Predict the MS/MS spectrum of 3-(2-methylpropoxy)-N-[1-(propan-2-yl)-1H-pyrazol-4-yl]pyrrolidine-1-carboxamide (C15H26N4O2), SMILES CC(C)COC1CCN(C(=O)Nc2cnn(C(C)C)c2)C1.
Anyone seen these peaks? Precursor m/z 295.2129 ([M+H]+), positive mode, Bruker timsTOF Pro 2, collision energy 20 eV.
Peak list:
strong (>30%): 152.0826 295.2133
medium (5-30%): 110.0354 144.1391 170.1181 253.1668
weak (<5%): 70.0662 114.0554
CCS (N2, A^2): 183.9
